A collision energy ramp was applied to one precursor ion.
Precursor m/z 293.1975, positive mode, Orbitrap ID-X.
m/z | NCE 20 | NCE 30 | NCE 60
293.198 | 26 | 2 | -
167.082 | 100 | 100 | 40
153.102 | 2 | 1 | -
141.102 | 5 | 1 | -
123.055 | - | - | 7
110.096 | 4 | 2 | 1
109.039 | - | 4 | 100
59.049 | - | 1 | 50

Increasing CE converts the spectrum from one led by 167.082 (C8H11N2O2+) to one led by 109.039 (C5H5N2O+).
ADDUCT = [M+H]+
FRAGMENTS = 167.082 C8H11N2O2+; 109.039 C5H5N2O+; 59.049 C3H7O+
FORMULA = C15H24N4O2
SMILES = COCCn1ncc(C(=O)N2CC3CCCC3(N)C2)c1C
